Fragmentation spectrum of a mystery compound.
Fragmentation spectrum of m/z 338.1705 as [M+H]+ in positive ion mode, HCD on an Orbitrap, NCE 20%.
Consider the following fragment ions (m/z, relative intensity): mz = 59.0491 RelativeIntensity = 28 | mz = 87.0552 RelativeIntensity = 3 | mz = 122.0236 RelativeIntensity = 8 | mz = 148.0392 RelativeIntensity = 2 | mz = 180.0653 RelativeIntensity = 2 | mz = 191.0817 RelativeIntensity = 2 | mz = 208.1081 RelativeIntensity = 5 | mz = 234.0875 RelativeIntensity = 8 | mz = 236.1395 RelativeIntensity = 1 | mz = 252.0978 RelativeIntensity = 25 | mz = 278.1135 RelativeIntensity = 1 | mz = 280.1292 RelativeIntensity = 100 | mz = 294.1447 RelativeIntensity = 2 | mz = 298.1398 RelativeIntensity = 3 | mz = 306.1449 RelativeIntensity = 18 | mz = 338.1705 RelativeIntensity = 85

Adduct [M+H]+ -> M = 338.1705 - 1.0073 = 337.1632 Da
14 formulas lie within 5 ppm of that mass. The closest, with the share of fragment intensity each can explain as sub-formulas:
C14H25F2N3O2S -1.0 ppm, 91%
C16H23N3O5 -1.6 ppm, 100%
C15H29FNO2PS -2.5 ppm, 89%
C16H29ClFNOS -3.0 ppm, 85%
Result: C16H23N3O5 explains the most MS/MS signal at -1.6 ppm, RDBE 7.
How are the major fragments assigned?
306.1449 C15H20N3O4+, loss of methanol (CH4O)
280.1292 C13H18N3O4+, loss of C3H6O
252.0978 C11H14N3O4+, loss of C5H10O
234.0875 C11H12N3O3+, loss of C5H12O2
59.0491 C3H7O+, loss of C13H17N3O4
Candidate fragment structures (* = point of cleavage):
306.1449 *CCOc1cc(C(=O)N2CCN(C(=O)OCC)CC2)ccn1
280.1292 *Oc1cc(C(=O)N2CCN(C(=O)OCC)CC2)ccn1
252.0978 *OC(=O)N1CCN(C(=O)c2ccnc(O*)c2)CC1
59.0491 *CCOC
So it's CCOC(=O)N1CCN(C(=O)c2ccnc(OCCOC)c2)CC1, which fits C16H23N3O5.
